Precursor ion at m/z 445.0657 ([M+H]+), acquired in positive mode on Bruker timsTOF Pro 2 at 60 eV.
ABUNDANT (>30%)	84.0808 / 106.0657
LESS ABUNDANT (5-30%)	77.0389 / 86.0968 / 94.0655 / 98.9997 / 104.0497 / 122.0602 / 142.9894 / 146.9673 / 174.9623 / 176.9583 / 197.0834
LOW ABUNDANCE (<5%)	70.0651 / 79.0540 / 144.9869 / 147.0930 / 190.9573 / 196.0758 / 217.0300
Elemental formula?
C18H21ClN2O5S2
Suggested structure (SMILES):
Cc1ccc(S(=O)(=O)N2CCCCC2)cc1NS(=O)(=O)c1cccc(Cl)c1O
